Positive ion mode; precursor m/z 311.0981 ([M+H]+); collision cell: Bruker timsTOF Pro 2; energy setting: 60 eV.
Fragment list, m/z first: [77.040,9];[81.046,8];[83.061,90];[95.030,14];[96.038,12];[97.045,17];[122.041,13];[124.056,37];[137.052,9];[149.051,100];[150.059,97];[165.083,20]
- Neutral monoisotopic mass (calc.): 310.0900
- Write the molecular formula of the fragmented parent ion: C13H16FN4O2S+
- Can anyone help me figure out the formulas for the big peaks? 165.083 C9H10FN2+; 149.051 C8H6FN2+; 124.056 C7H7FN+; 97.045 C6H6F+; 83.061 C4H7N2+
- Any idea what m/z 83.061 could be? C4H7N2+
- Product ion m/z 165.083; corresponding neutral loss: C4H6N2O2S
- What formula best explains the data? C13H15FN4O2S
- What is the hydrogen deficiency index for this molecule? 8
- Key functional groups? aniline nitrogen, sulfonamide, benzene ring, imidazole, aryl fluoride
- Substance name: 6-fluoro-1-methyl-4-[(1-methyl-1H-imidazol-4-yl)sulfonyl]-1,2,3,4-tetrahydroquinoxaline
- Translate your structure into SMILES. Cn1cnc(S(=O)(=O)N2CCN(C)c3ccc(F)cc32)c1
